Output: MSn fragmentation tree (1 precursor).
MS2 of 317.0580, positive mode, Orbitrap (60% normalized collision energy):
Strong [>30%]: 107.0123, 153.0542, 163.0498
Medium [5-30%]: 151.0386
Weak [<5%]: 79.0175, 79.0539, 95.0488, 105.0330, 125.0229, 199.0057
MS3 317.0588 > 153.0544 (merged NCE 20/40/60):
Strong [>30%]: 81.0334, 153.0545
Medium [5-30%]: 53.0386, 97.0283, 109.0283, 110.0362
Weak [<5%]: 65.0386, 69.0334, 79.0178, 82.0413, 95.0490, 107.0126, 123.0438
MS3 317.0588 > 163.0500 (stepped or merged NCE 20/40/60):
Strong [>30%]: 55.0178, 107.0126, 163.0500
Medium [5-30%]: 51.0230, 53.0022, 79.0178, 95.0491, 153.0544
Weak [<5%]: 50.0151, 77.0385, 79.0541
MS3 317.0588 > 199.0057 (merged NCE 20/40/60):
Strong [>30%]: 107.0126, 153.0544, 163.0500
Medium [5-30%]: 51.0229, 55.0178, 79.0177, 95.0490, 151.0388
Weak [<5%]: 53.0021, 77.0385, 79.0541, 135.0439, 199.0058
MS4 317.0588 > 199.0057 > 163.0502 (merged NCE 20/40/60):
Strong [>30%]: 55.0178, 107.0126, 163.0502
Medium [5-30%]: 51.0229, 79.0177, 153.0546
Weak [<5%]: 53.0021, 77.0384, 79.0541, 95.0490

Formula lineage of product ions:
C15H13N2O4S+ -(C7H6N2)-> C8H7O4S+
{"adduct": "[M+H]+", "formula": "C15H12N2O4S", "smiles": "O=S(=O)(c1ccc2c(c1)OCCO2)n1cnc2ccccc21"}
